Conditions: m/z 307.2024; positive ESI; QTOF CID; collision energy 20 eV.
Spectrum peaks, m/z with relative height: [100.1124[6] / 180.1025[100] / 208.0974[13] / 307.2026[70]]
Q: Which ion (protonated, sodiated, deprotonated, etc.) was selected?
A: [M+H]+
Q: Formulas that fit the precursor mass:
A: C10H26N8OS (+0.3 ppm), C17H26N2O3 (+2.6 ppm), C15H31O4P (-2.8 ppm), C12H24F2N6O (-9.3 ppm); 14 CHNOPSFCl formulas within 10 ppm
Q: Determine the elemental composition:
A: C17H26N2O3
Q: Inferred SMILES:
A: C=C(C)CN(CC)C(=O)C(C)N1C(=O)C2CCCCC2C1=O
Q: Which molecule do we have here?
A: 2-(1,3-dioxo-octahydro-1H-isoindol-2-yl)-N-ethyl-N-(2-methylprop-2-en-1-yl)propanamide
